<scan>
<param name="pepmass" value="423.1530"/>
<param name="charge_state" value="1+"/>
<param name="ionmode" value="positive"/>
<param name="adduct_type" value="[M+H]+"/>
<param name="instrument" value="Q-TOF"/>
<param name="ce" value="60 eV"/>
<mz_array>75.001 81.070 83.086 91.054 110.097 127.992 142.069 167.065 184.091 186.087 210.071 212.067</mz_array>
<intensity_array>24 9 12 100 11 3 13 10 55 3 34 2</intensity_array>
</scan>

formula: C19H26N4O3S2
name: 3-(5-cyclohexyl-1,3,4-thiadiazol-2-yl)-1-(3-phenylmethanesulfonylpropyl)urea
smiles: O=C(NCCCS(=O)(=O)Cc1ccccc1)Nc1nnc(C2CCCCC2)s1
